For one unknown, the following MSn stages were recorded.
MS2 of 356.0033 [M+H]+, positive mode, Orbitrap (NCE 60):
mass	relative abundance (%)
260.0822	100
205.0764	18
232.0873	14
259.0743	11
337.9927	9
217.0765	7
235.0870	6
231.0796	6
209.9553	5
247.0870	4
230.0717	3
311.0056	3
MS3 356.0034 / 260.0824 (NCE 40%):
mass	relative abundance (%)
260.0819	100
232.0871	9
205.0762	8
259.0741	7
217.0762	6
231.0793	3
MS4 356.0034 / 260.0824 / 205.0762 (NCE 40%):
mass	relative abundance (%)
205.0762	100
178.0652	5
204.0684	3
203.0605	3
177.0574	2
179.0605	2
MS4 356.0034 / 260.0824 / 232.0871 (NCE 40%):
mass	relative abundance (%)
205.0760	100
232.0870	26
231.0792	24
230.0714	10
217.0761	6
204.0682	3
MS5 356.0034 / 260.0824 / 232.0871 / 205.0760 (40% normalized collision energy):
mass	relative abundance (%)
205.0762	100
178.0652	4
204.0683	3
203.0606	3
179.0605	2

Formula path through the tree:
C16H11BrN3O2+, minus BrHO gives C16H10N3O+, minus C2HNO gives C14H9N2+
C16H11BrN3O2+, minus BrHO gives C16H10N3O+, minus CO gives C15H10N3+, minus CHN gives C14H9N2+
Proposed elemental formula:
C16H10BrN3O2
Can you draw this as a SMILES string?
O=Nc1c(-c2c(O)[nH]c3cc(Br)ccc23)[nH]c2ccccc12
